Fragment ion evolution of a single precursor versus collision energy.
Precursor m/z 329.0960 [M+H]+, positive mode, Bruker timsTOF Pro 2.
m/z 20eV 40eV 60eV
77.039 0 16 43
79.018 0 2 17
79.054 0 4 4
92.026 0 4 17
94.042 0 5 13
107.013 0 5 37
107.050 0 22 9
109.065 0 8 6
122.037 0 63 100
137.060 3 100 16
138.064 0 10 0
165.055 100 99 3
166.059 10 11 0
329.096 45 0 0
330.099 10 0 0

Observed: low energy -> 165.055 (C9H9O3+) base peak; high energy -> 122.037 (C7H6O2+) base peak.
MolecularFormula: C17H16N2O3S. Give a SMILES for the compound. COc1cc(OC)cc(C(=O)Nc2nc3ccc(C)cc3s2)c1.
